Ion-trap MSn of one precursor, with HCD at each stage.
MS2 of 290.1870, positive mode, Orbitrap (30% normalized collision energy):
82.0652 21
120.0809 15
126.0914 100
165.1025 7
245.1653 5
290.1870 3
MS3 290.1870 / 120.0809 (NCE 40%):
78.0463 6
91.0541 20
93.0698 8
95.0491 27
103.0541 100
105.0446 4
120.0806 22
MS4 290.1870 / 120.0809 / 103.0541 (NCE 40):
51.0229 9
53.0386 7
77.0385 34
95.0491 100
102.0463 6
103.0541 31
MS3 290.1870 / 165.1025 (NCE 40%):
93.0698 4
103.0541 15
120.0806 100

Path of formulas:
C16H24N3O2+, minus C8H14N2O2 gives C8H10N+, minus H3N gives C8H7+
C16H24N3O2+, minus C7H11NO gives C9H13N2O+
Q: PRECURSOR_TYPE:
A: [M+H]+
Q: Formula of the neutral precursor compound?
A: C16H23N3O2
Q: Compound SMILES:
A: NC(=O)C(Cc1ccccc1)NC(=O)CCC1CCNC1
